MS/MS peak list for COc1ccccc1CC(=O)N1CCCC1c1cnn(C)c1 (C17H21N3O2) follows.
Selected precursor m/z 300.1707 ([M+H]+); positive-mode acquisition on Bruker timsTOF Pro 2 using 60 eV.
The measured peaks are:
strong (>30%): 91.0548 [C7H7+]
medium (5-30%): 70.0657 [C4H8N+] 77.0394 [C6H5+] 93.0580 [C6H7N+] 94.0657 [C6H8N+] 95.0615 [C5H7N2+] 108.0815 [C7H10N+] 119.0609 [C7H7N2+] 121.0670 [C8H9O+] 133.0767 [C8H9N2+] 135.0921 [C8H11N2+]
weak (<5%): 80.0500 [C5H6N+] 83.0607 [C4H7N2+] 93.0704 [C7H9+] 106.0656 [C7H8N+] 120.0686 [C7H8N2+]
Ion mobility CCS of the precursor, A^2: 167.0
